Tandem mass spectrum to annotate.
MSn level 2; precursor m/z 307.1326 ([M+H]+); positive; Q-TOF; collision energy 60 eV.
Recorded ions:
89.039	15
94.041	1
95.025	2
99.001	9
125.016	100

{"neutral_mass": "306.1247", "precursor_ion": "C15H20ClN4O+", "fragments": "125.016 C7H6Cl+, 89.039 C7H5+", "diagnostic_ions": "125.016 = chlorobenzyl", "formula": "C15H19ClN4O", "rdbe": "8", "groups": "amide; tertiary amine; benzene ring; pyrazole; aryl chloride", "smiles": "CN(C)CCN(Cc1ccc(Cl)cc1)C(=O)c1cc[nH]n1"}
